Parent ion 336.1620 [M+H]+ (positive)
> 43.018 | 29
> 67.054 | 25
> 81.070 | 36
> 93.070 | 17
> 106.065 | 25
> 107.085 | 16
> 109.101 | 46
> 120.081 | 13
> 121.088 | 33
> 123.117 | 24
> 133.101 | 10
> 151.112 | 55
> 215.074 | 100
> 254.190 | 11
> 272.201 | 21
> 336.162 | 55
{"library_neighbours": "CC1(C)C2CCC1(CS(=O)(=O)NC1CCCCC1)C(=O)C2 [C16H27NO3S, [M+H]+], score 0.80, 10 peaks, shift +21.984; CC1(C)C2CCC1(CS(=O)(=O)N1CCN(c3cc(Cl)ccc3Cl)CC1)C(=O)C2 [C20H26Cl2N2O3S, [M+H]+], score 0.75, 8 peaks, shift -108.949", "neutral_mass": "335.1555", "candidate_formulas": "C8H23F2N7O3S (-1.2 ppm), C18H25NO3S (-2.4 ppm), C12H24F3NO6 (-2.5 ppm), C8H21ClF3N9 (-4.0 ppm); 20 CHNOPSFCl formulas within 5 ppm", "formula": "C18H25NO3S", "smiles": "Cc1ccc(NS(=O)(=O)CC23CCC(CC2=O)C3(C)C)cc1C", "instrument": "Orbitrap ID-X, MSn scans merged into one pseudo-MS2", "collision_energy": "stepped or merged NCE 20/30/40/60"}
